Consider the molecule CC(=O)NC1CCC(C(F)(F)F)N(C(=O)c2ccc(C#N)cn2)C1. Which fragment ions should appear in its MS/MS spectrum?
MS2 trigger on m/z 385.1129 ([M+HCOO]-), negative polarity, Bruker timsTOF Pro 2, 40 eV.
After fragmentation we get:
<pre>
• 299.0938 100
• 237.0774 90
• 232.0693 69
• 103.0297 67
• 279.0886 66
• 212.0624 55
• 339.1082 55
• 277.0902 42
• 257.0846 41
• 227.0306 37
• 146.0358 33
• 175.0508 31
</pre>
Collision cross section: 191.4
